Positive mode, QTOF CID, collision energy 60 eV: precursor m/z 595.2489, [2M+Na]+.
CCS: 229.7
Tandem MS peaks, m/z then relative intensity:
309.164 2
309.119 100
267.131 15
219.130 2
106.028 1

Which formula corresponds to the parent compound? C14H17F3N2O. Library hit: 2-[2-propyl-2-(trifluoromethyl)pyrrolidine-1-carbonyl]pyridine. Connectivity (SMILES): CCCC1(C(F)(F)F)CCCN1C(=O)c1ccccn1.
